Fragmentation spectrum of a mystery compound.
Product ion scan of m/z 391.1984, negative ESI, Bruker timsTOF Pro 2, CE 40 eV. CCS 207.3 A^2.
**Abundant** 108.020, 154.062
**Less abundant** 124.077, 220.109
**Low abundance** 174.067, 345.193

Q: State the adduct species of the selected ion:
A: [M+HCOO]-
Q: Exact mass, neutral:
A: 346.2005
Q: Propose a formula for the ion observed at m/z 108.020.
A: C4H2N3O-
Q: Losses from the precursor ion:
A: CH2O2 (formic acid from the adduct) to 345.193
Q: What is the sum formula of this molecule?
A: C18H26N4O3
Q: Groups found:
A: ester, amide, piperidine, pyrazole
Q: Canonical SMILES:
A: CCOC(=O)c1c[nH]n(C2CCN(C(=O)C3=CCCCC3)CC2)c1=N
